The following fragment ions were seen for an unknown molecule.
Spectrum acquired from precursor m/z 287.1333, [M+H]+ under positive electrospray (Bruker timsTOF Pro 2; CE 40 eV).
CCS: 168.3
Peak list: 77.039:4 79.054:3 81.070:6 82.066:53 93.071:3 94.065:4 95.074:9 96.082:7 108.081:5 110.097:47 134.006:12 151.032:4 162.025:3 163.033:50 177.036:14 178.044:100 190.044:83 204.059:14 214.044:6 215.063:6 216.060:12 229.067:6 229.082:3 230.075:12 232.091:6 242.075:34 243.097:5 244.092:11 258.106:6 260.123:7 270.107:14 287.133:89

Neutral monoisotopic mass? 286.1252
Composition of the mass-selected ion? C15H19N4S+
What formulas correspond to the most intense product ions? 270.107 C15H16N3S+; 242.075 C13H12N3S+; 204.059 C10H10N3S+; 190.044 C9H8N3S+; 178.044 C8H8N3S+; 163.033 C8H7N2S+; 110.097 C7H12N+; 82.066 C5H8N+
What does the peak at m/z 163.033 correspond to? C8H7N2S+
So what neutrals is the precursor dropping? H3N (ammonia) to 270.107
Composition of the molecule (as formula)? C15H18N4S
In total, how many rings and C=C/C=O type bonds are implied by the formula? 9
functional_groups: tertiary amine; aniline nitrogen; piperidine; thiophene; pyrimidine
Best-matching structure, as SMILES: c1csc(-c2cc(NC3CN4CCC3CC4)ncn2)c1
